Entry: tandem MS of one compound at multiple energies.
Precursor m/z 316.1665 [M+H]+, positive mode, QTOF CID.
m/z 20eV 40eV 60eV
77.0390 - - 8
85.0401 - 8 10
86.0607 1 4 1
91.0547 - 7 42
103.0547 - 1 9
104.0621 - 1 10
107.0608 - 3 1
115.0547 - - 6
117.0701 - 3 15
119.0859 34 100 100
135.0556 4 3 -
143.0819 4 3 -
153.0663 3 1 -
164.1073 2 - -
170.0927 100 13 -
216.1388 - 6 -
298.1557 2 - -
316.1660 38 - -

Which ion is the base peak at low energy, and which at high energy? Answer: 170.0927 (C7H12N3O2+) and 119.0859 (C9H11+), respectively.
1. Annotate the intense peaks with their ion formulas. 170.0927 C7H12N3O2+; 119.0859 C9H11+; 117.0701 C9H9+; 104.0621 C8H8+; 91.0547 C7H7+
2. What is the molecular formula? C17H21N3O3
3. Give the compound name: 2-(2,5-dimethylphenyl)-N-[(3S,4S)-4-(1H-pyrazol-4-yloxy)oxolan-3-yl]acetamide
4. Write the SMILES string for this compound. c1(C)ccc(C)c(CC(=O)NC2COCC2Oc2cn[nH]c2)c1
